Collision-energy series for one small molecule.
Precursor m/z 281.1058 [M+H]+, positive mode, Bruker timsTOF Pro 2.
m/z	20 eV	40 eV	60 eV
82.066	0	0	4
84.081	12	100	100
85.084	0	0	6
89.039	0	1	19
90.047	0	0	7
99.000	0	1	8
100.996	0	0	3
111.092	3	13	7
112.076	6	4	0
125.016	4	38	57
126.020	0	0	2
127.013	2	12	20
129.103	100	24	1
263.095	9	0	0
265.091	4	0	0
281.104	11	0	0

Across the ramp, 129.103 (C6H13N2O+) is the base peak at the low end and 84.081 (C5H10N+) at the high end.
formula: C14H17ClN2O2
name: 2-(3-chlorophenyl)-N-(4-methyl-2-oxopiperidin-3-yl)acetamide
smiles: CC1CCNC(=O)C1NC(=O)Cc1cccc(Cl)c1
